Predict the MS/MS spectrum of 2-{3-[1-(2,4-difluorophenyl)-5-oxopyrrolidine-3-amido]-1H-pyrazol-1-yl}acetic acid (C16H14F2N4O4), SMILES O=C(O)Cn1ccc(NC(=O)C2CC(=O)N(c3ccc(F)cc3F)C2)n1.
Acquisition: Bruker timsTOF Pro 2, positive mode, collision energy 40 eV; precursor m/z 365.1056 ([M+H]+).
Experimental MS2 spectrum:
[
178.0617  999
142.0470  866
196.0701  150
150.0669  128
224.0675  87
96.0562  70
122.0721  65
95.0297  38
]
Collision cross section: 184.4
